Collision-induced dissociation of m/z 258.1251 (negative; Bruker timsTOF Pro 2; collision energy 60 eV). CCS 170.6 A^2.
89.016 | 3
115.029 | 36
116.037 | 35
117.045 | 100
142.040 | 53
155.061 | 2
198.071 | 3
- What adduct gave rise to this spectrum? [M-H]-
- Possible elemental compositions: C6H19ClFN7O (0.0 ppm), C14H17N3O2 (+1.2 ppm), C13H22ClNO2 (-5.9 ppm); 12 CHNOPSFCl formulas within 10 ppm
- State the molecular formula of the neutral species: C14H17N3O2
- Annotate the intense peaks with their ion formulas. 142.040 C8H4N3-; 117.045 C7H5N2-; 115.029 C7H3N2-
- Give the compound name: N-(3-hydroxycyclohexyl)-1H-1,3-benzodiazole-5-carboxamide
- Propose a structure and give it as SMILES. O=C(NC1CCCC(O)C1)c1ccc2[nH]cnc2c1
